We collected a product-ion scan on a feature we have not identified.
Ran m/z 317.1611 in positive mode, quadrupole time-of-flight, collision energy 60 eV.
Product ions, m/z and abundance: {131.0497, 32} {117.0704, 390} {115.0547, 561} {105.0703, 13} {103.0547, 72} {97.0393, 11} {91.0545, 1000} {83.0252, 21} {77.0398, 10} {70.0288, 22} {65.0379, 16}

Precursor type [M+H]+; M(neutral) = 317.1611 - 1.0073 = 316.1538 Da.
formula_candidates=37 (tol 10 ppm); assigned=C16H20N4O3; error=+0.9 ppm; rdbe=9
Product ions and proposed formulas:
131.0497 C9H7O+, loss of C7H14N4O2
117.0704 C9H9+, loss of C7H12N4O3
115.0547 C9H7+, loss of C7H14N4O3
103.0547 C8H7+, loss of C8H14N4O3
91.0545 C7H7+, loss of C9H14N4O3; benzyl/tropylium
Our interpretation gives 2-benzyl-N-[(3-methyl-1,2,4-oxadiazol-5-yl)methyl]morpholine-4-carboxamide (C16H20N4O3): Cc1noc(CNC(=O)N2CCOC(Cc3ccccc3)C2)n1
Stereoisomers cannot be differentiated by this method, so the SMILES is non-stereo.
